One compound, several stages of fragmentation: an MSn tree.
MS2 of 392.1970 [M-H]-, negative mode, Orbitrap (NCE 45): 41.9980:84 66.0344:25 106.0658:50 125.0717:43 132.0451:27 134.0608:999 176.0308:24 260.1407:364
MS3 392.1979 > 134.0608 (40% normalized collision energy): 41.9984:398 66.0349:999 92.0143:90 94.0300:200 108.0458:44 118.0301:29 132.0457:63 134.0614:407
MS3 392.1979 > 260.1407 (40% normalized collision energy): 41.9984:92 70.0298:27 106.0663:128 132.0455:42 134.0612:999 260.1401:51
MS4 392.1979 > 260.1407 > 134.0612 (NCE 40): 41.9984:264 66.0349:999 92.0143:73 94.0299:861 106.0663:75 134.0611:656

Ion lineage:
C23H26N3O3- -(C15H18N2O2)-> C8H8NO-
C23H26N3O3- -(C9H8O)-> C14H18N3O2- -(C6H10N2O)-> C8H8NO-
Question: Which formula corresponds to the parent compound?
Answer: C23H27N3O3
Question: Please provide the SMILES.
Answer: O=C(NC1CCN(C(=O)CCc2ccccc2)CC1)c1cc(C2CC2)[nH]c(=O)c1
